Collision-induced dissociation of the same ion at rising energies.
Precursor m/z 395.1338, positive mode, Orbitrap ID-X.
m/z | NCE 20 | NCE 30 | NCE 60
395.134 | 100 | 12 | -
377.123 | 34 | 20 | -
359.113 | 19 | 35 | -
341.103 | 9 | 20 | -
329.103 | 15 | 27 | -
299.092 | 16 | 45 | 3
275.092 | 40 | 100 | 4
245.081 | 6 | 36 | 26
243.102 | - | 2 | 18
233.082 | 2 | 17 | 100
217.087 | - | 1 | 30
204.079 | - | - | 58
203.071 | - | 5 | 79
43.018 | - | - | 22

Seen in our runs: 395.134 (C19H23O9+) tops the low-energy scan, 233.082 (C13H13O4+) tops the high-energy scan.
Question: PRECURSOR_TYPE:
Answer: [M+H]+
Question: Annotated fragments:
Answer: 377.123 C19H21O8+, 359.113 C19H19O7+, 341.103 C19H17O6+, 329.103 C18H17O6+, 299.092 C17H15O5+, 275.092 C15H15O5+, 245.081 C14H13O4+, 243.102 C15H15O3+
Question: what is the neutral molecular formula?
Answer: C19H22O9
Question: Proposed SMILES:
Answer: CC(=O)Cc1cc(=O)c2c(C)cc(O)c(C3OC(CO)C(O)C(O)C3O)c2o1
Question: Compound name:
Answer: Aloeresin B
